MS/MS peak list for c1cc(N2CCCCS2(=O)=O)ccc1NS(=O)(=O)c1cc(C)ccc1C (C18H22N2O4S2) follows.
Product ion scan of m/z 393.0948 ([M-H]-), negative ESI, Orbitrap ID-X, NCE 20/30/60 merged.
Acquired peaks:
(63.9618, 0.42); (105.0703, 0.04); (159.0919, 0.27); (169.0320, 1.00); (301.1004, 0.04); (327.1163, 0.15); (329.1318, 0.08); (393.0940, 0.45)
